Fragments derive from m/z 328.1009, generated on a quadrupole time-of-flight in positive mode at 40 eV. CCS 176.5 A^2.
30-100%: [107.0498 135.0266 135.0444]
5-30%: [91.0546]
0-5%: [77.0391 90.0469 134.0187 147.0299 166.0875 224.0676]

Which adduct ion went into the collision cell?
[M+H]+
Which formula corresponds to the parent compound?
C18H17NO3S
Candidate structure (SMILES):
CN(Cc1ccc(C(=O)O)cc1)C(=O)C1CSc2ccccc21
